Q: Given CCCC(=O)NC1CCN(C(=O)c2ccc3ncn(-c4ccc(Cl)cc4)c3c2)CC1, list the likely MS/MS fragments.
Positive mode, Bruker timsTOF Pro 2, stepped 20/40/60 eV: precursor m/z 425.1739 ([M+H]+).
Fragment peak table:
- 30-100%: 255.0337 [C14H8ClN2O+]; 425.1753 [C23H26ClN4O2+]
- 5-30%: 192.0689 [C13H8N2+]; 200.0266; 227.0380 [C13H8ClN2+]; 228.0453; 284.0593 [C15H11ClN3O+]
- 0-5%: 338.1060 [C19H17ClN3O+]
Ion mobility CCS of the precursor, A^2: 206.2
